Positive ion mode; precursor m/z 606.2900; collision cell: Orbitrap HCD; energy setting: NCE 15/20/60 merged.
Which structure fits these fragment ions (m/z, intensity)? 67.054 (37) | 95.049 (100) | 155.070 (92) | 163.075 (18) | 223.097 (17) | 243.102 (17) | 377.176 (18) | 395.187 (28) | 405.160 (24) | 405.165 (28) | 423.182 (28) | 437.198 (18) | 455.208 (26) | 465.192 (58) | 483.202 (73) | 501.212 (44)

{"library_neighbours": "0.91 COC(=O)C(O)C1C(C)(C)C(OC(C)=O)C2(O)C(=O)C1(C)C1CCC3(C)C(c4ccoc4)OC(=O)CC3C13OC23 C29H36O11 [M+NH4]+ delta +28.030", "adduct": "[M+NH4]+", "formula": "C31H40O11", "fragments": "483.202 C27H31O8+; 155.070 C8H11O3+; 95.049 C6H7O+", "rdbe": "12", "class": "Prenol lipids / Triterpenoids", "np_class": "Terpenoids; Triterpenoids", "smiles": "COC(=O)C(O)C1C(C)(C)C(OC(=O)C(C)C)C2(O)C(=O)C1(C)C1CCC3(C)C(c4ccoc4)OC(=O)CC3C13OC23", "main_family": "Meliaceae"}
